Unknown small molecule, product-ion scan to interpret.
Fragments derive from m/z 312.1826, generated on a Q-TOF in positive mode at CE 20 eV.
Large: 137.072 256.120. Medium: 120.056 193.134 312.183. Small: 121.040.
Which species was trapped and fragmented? [M+H]+
What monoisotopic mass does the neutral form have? 311.1746
Product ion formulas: 256.120 C13H14N5O+, 137.072 C7H9N2O+, 120.056 C6H6N3+
Deduce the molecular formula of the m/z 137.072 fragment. C7H9N2O+
Top-ranked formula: C17H21N5O
Degrees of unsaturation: 10
Annotated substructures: amide; nitrile; pyridine; pyrazole
Elucidated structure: CC(C)c1cc(C(=O)Nc2ccncc2C#N)nn1C(C)(C)C
